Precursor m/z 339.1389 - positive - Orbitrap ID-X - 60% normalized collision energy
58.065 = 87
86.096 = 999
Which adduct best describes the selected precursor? [M+H]+
What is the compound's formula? C17H18N6S
Ion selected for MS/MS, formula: C17H19N6S+
What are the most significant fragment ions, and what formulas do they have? 86.096 C5H12N+; 58.065 C3H8N+
Please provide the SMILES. CCN(CC)Cc1nnc2sc(-c3ccc4ccccc4n3)nn12
